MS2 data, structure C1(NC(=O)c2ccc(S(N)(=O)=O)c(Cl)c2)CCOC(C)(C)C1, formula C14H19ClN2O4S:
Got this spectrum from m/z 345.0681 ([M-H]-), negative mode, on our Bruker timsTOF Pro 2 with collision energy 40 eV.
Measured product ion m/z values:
strong (>30%): 126.011 [C6H5ClN-] 281.104
medium (5-30%): 77.965 [NO2S-] 90.035 [C6H4N-] 189.973 [C6H5ClNO2S-] 197.003 [C7H5N2O3S-] 309.091 [C14H17N2O4S-] 345.072
